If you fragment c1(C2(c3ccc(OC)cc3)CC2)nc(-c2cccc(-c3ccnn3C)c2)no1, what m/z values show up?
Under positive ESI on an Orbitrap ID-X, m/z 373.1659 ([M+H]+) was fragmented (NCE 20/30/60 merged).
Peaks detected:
91.0539 : 44 (C7H7+) | 107.0488 : 8 (C7H7O+) | 115.0540 : 8 (C9H7+) | 117.0696 : 8 (C9H9+) | 119.0852 : 5 (C9H11+) | 132.0567 : 8 | 135.0801 : 2 (C9H11O+) | 145.0645 : 2 (C10H9O+) | 147.0799 : 100 (C10H11O+) | 184.0870 : 7 | 373.1656 : 44 (C22H21N4O2+)
